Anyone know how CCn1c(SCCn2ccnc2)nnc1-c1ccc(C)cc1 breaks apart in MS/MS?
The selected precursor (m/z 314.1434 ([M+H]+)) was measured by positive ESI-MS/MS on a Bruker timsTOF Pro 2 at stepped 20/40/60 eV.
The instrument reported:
| m/z | Height |
| --- | --- |
| 91.055 | 5 |
| 95.062 | 10 |
| 117.059 | 2 |
| 118.066 | 27 |
| 127.033 | 11 |
| 146.097 | 3 |
| 159.093 | 4 |
| 160.089 | 3 |
| 188.119 | 5 |
| 218.076 | 31 |
| 246.107 | 100 |
| 314.144 | 5 |
Ion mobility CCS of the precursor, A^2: 179.5
